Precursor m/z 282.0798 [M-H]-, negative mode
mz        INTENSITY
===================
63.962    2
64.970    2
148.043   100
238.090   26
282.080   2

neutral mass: 283.0878
formula: C13H17NO4S
groups: carboxylic acid; sulfonamide; benzene ring; piperidine
smiles: C1CCCN(S(=O)(=O)c2ccc(C)c(C(=O)O)c2)C1
instrument: Orbitrap ID-X
collision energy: NCE 30%
